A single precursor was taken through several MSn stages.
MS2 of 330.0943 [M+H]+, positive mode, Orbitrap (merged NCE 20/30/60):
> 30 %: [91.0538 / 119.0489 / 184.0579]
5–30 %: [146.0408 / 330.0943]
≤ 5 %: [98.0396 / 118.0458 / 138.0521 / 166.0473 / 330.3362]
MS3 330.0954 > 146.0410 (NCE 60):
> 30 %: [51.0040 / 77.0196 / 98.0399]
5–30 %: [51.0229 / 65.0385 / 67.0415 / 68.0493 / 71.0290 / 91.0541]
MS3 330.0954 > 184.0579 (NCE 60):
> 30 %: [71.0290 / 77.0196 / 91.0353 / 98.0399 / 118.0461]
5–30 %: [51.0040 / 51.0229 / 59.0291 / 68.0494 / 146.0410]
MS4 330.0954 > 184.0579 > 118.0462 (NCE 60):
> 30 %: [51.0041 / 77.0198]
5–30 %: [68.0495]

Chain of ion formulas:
C15H15F3NO4+ -(C9H9FO3)-> C6H6F2NO+
C15H15F3NO4+ -(C9H6O2)-> C6H9F3NO2+ -(CH3FO2)-> C5H6F2N+
{"formula": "C15H14F3NO4", "smiles": "O=C(C1COc2ccccc21)N1CCC(C(=O)O)(C(F)(F)F)C1"}
